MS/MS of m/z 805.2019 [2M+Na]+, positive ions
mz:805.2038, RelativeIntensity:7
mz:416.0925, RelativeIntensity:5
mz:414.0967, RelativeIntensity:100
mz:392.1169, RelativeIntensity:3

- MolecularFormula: C17H20F3NO4S
- State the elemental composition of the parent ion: C34H40F6N2NaO8S2+
- Which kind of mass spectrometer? Bruker timsTOF Pro 2
- CE: 20 eV
- Collision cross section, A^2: 257.7
